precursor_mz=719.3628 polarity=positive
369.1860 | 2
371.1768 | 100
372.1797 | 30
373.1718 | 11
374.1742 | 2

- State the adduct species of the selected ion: [2M+Na]+
- Which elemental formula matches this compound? C19H28N2O2S
- Instrument: Bruker timsTOF Pro 2
- Collision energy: 40 eV
- CCS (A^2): 266.7
